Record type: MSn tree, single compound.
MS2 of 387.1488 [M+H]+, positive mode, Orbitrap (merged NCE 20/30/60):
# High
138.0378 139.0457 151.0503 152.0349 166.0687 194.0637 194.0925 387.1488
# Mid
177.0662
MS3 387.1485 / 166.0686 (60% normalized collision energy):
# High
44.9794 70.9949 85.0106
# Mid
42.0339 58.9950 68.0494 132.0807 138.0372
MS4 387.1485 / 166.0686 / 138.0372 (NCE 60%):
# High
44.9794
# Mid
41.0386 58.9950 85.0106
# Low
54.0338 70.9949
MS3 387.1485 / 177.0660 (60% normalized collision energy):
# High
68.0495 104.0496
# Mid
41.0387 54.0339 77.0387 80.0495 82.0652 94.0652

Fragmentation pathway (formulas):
C19H23N4O3S+, minus C10H11N3O3 gives C9H12NS+, minus C2H4 gives C7H8NS+
C19H23N4O3S+, minus C10H14N2OS gives C9H9N2O2+
1. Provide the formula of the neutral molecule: C19H22N4O3S
2. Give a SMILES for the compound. s1c(C2CCC2)nc(C)c1CC(=O)N1CC2CC1C2c1ocnc1C(N)=O
